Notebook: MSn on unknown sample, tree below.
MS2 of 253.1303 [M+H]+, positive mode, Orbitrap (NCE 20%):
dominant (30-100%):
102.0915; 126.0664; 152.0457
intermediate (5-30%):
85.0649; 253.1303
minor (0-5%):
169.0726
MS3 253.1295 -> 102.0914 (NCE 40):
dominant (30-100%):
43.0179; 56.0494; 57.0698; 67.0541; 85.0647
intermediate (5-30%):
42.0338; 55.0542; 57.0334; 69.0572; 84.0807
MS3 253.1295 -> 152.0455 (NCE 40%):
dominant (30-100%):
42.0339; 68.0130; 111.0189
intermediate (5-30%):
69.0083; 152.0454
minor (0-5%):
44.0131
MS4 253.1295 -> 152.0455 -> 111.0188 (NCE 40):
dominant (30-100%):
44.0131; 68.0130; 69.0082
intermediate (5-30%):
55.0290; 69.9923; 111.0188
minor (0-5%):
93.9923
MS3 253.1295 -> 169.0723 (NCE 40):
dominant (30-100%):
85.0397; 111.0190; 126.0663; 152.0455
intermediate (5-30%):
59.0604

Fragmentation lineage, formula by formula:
C11H17N4O3+ -(C6H5N3O2)-> C5H12NO+
C11H17N4O3+ -(C5H11NO)-> C6H6N3O2+ -(C2H3N)-> C4H3N2O2+
C11H17N4O3+ -(C5H8O)-> C6H9N4O2+
Question: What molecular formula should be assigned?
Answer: C11H16N4O3
Question: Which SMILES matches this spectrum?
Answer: COc1cc(NC(=O)NCC2CCCO2)ncn1
